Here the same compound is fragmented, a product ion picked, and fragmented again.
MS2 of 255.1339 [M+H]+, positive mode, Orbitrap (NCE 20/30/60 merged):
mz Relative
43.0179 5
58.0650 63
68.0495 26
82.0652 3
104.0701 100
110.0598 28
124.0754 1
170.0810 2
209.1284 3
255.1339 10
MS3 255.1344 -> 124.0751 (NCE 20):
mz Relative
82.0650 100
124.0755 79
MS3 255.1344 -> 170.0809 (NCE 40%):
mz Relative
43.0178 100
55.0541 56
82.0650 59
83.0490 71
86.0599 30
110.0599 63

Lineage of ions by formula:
C12H19N2O4+ -(C5H9NO3)-> C7H10NO+
Q: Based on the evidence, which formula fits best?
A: C12H18N2O4
Q: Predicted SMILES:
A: Cc1noc(C)c1CCC(=O)N(C)C(C)C(=O)O
